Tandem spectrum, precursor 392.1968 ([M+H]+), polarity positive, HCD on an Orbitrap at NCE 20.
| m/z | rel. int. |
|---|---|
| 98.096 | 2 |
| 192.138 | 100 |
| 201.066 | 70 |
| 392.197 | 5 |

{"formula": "C23H25N3O3", "smiles": "c1ccc2nc(CCC(=O)N3CCC(COc4ccccc4)CC3)[nH]c(=O)c2c1"}
